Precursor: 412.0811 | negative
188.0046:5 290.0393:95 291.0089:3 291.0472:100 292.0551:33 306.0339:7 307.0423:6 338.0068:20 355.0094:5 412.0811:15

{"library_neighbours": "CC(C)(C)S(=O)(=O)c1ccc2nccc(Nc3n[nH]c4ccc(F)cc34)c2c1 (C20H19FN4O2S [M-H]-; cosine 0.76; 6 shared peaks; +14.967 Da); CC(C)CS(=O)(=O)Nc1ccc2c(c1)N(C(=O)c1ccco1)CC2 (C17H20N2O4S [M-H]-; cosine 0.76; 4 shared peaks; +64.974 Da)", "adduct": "[M-H]-", "neutral_mass": "413.0868", "formula": "C20H19N3O3S2", "fragments": "355.0094 C16H9N3O3S2-; 338.0068 C16H8N3O2S2-; 292.0551 C16H10N3OS-; 290.0393 C16H8N3OS-", "name": "4-(benzo[d]thiazol-5-ylamino)-6-(tert-butylsulfonyl)quinolin-7-ol", "smiles": "CC(C)(C)S(=O)(=O)c1cc2c(Nc3ccc4scnc4c3)ccnc2cc1O", "instrument": "Orbitrap ID-X", "collision_energy": "45% (normalized)"}
